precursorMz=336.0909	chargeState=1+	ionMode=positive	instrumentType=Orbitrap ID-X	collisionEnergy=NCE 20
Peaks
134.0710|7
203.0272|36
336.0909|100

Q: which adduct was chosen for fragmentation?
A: [M+H]+
Q: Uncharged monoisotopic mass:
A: 335.0841
Q: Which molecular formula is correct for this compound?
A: C17H13N5OS
Q: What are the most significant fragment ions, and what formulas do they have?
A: 203.0272 C10H7N2OS+; 134.0710 C7H8N3+
Q: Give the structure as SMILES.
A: Cc1cn2nc(C(=O)Nc3nc(-c4ccccc4)cs3)ccc2n1
Q: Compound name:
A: 2-methyl-N-(4-phenyl-1,3-thiazol-2-yl)imidazo[1,2-b]pyridazine-6-carboxamide
